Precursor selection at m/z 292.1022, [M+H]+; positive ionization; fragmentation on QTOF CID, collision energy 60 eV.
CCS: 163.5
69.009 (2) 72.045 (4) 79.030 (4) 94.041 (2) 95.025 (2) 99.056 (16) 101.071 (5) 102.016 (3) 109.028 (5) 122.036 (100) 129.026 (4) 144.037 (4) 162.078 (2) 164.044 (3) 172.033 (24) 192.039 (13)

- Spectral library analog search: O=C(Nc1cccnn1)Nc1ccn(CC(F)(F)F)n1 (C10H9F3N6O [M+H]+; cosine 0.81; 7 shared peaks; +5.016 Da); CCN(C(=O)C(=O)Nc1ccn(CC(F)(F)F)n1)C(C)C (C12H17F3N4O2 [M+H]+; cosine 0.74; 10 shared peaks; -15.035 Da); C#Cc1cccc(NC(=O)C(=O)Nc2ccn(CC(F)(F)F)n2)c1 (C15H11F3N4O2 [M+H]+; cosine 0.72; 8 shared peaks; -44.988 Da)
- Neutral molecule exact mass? 291.0943
- Write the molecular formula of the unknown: C10H12F3N5O2
- Fragment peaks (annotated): 192.039 C6H5F3N3O+, 129.026 C5H3F2N2+, 101.071 C4H9N2O+, 99.056 C4H7N2O+, 72.045 C3H6NO+
- RDBE: 6
- Predicted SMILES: O=C1CN(C(=O)Nc2ccn(CC(F)(F)F)n2)CCN1
